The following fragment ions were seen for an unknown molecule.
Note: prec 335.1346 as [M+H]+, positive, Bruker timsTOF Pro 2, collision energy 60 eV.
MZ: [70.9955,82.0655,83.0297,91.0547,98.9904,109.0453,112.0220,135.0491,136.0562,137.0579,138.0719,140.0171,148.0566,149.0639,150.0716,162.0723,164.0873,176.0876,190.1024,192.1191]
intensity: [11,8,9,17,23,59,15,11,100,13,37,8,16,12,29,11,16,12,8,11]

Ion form [M+H]+; neutral M computed as 335.1346 - 1.0073 = 334.1273.
62 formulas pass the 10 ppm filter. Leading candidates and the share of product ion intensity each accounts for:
C13H20F2N4O2S -0.5 ppm, 100%
C16H19FN4OS +2.9 ppm, 100%
C13H17F3N4O3 +6.1 ppm, 100%
Coverage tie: C16H19FN4OS and C13H17F3N4O3. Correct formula C16H19FN4OS, mass error +2.9 ppm, RDBE 9.
Taking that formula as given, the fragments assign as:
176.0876 C11H11FN+, loss of C5H9N3OS
164.0873 C10H11FN+, loss of C6H9N3OS
150.0716 C9H9FN+, loss of C7H11N3OS
149.0639 C9H8FN+, loss of C7H12N3OS
148.0566 C9H7FN+, loss of C7H13N3OS
138.0719 C8H9FN+, loss of C8H11N3OS
136.0562 C8H7FN+, loss of C8H13N3OS
109.0453 C7H6F+, loss of C9H14N4OS; fluorobenzyl
91.0547 C7H7+, loss of C9H13FN4OS
The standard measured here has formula C16H19FN4OS and structure Cc1ccc(F)c(N2CCCC(NC(=O)c3snnc3C)C2)c1.
